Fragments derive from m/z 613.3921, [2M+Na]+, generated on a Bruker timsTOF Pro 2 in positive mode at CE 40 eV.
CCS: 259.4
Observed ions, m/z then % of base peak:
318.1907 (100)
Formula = C14H25N5O2
